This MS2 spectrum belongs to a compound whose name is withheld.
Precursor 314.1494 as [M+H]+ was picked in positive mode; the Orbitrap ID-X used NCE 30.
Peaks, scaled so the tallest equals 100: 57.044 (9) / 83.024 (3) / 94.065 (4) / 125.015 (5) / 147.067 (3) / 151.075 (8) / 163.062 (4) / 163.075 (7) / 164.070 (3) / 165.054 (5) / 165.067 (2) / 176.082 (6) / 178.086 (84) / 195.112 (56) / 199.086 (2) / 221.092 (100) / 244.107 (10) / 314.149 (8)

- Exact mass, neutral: 313.1426
- Which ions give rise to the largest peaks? 221.092 C11H13N2O3+; 195.112 C10H15N2O2+; 178.086 C10H12NO2+; 163.075 C10H11O2+; 57.044 C2H5N2+
- Formula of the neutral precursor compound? C17H19N3O3
- Proposed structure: COc1ccc(C(C)=NNC(=O)Nc2ccccc2)c(OC)c1
